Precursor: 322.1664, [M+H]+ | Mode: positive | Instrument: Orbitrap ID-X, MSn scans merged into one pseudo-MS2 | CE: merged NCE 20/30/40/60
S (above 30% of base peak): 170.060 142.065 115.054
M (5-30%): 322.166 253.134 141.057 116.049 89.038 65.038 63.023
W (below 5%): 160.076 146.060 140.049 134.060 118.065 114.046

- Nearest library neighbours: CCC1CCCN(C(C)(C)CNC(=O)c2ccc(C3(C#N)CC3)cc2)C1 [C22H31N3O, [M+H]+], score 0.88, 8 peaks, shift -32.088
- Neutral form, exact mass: 321.1590
- Which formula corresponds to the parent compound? C18H19N5O
- Structure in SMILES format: O=C(c1ccc(-n2cccc2)cc1)N1CCCC1Cn1nccn1
